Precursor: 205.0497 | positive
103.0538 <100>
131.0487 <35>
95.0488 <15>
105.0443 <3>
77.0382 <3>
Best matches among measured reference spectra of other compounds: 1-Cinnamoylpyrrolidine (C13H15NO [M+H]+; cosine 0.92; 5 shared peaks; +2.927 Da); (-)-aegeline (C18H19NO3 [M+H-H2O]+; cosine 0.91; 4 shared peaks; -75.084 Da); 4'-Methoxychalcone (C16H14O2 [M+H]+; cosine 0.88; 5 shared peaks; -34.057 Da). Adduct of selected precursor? [M+H]+. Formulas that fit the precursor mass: C11H8O4 (+0.8 ppm), C9H10F2OS (+1.9 ppm), C6H11F3O2S (-3.7 ppm), C8H9FO5 (-4.8 ppm). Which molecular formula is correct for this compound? C11H8O4. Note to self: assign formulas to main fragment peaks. 131.0487 C9H7O+, 103.0538 C8H7+. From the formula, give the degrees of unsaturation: 8. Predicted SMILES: O=C(O)Cc1cc2ccccc2c(=O)o1. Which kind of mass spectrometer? Orbitrap ID-X. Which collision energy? 60% (normalized).
